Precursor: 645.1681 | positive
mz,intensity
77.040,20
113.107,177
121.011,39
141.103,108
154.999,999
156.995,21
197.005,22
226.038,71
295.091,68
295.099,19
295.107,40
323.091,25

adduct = [2M+H]+
formula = C15H18N2O2S2
precursor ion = C30H37N4O4S4+
name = 1-cyclopropyl-4-{4H,6H,7H-thieno[3,2-c]thiopyran-4-carbonyl}piperazin-2-one
smiles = O=C(C1SCCc2sccc21)N1CCN(C2CC2)C(=O)C1
instrument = Bruker timsTOF Pro 2
collision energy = 60 eV
ccs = 239.4
